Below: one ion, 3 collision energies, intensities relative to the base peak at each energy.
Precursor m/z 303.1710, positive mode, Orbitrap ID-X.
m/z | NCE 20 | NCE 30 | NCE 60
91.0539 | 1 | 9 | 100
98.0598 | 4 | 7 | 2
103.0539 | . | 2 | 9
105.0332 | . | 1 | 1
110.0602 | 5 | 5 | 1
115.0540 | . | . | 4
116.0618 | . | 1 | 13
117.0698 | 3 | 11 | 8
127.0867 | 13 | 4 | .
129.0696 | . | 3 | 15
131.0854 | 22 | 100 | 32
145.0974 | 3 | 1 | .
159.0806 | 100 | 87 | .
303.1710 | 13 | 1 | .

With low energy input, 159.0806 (C11H11O+) is the prominent product ion; with high energy input, 91.0539 (C7H7+) is.
adduct: [M+H]+
fragments: 159.0806 C11H11O+; 131.0854 C10H11+; 129.0696 C10H9+; 127.0867 C6H11N2O+; 117.0698 C9H9+; 116.0618 C9H8+; 91.0539 C7H7+
formula: C17H22N2O3
smiles: NC(=O)C1(O)CCN(C(=O)C2(Cc3ccccc3)CC2)CC1
